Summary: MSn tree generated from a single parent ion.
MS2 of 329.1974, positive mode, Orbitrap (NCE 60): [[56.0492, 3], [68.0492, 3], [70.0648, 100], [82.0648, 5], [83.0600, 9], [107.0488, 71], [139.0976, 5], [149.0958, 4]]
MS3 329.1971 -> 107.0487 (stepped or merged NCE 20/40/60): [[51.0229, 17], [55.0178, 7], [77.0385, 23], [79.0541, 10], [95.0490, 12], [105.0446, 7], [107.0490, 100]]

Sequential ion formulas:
C18H25N4O2+ -(C11H18N4O)-> C7H7O+
adduct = [M+H]+
formula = C18H24N4O2
smiles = CCCOc1ccc(CCC(=O)N2CCC(n3ccnn3)C2)cc1
